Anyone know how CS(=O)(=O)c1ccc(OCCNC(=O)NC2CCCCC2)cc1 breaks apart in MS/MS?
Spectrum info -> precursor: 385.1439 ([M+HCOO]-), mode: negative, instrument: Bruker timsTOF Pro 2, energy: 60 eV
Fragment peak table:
171.0115	100 "C7H7O3S-"
155.9877	81 "C6H4O3S-"
92.0260	47 "C6H4O-"
108.0211	38
155.0154	3
155.0193	2
